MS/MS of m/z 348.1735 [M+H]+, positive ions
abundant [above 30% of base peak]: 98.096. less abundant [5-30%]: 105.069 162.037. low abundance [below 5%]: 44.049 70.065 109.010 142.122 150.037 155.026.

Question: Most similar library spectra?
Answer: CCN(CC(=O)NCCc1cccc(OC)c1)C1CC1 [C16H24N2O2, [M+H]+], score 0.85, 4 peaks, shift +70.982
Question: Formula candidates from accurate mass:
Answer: C10H21N9O5 (-1.0 ppm), C18H25N3O2S (-1.5 ppm), C12H24F3N3O5 (-1.7 ppm), C11H28ClFN5O2P (+2.6 ppm), C20H26ClNO2 (+2.9 ppm); 27 CHNOPSFCl formulas within 5 ppm
Question: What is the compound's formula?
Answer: C18H25N3O2S
Question: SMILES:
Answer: C(O)CC1CCCCN1CC(=O)NCCc1nc2ccccc2s1
Question: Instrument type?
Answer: Orbitrap ID-X
Question: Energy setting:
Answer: 60% (normalized)
